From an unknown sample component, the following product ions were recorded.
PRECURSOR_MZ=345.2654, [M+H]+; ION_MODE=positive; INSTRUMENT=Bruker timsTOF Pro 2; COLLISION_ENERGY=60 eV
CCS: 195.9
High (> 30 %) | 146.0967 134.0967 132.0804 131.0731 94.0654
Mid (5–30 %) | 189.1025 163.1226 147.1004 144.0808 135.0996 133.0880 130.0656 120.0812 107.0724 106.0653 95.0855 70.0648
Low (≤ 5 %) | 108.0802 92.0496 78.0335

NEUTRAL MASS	344.2576
PRECURSOR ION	C20H33N4O+
FORMULA	C20H32N4O
RDBE	7
SMILES	N1(C(=O)NC2CCC(CN(C)C)CC2)CCCC1c1cccc(C)n1
NAME	N-{4-[(dimethylamino)methyl]cyclohexyl}-2-(6-methylpyridin-2-yl)pyrrolidine-1-carboxamide
